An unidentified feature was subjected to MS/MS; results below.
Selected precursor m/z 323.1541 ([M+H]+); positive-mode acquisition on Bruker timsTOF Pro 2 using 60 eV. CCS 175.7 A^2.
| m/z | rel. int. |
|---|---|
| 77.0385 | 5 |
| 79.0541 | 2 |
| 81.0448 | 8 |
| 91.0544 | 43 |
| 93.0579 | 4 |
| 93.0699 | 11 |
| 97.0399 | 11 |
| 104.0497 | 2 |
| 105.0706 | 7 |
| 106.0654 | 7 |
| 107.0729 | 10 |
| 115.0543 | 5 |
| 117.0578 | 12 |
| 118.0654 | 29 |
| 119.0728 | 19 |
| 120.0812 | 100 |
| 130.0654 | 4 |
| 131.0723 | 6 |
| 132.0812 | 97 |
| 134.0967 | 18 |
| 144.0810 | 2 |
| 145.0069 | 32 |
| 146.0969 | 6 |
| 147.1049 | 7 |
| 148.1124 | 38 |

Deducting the [M+H]+ adduct from the precursor gives 323.1541 - 1.0073 = 322.1468 Da.
How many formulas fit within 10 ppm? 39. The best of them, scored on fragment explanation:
C15H22N4O2S +1.5 ppm, 97%
C20H19FN2O -4.1 ppm, 90%
C16H23N2O3P +6.8 ppm, 92%
Best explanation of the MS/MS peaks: C15H22N4O2S (+1.5 ppm, RDBE 7).
MS2 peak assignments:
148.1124 C10H14N+, loss of C5H9N3O2S
145.0069 C4H5N2O2S+, loss of C11H18N2
134.0967 C9H12N+, loss of C6H11N3O2S
132.0812 C9H10N+, loss of C6H13N3O2S
120.0812 C8H10N+, loss of C7H13N3O2S
119.0728 C8H9N+, loss of C7H14N3O2S
118.0654 C8H8N+, loss of C7H15N3O2S
117.0578 C8H7N+, loss of C7H16N3O2S
91.0544 C7H7+, loss of C8H16N4O2S
Fragment-to-structure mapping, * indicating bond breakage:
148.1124 *CN(CC)c1cccc(C)c1
145.0069 *S(=O)(=O)c1cnn(C)c1
134.0967 *N(CC)c1cccc(C)c1
132.0812 *N(CC)c1cccc(C)c1
Conclusion: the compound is CCN(CCNS(=O)(=O)c1cnn(C)c1)c1cccc(C)c1, formula C15H22N4O2S.
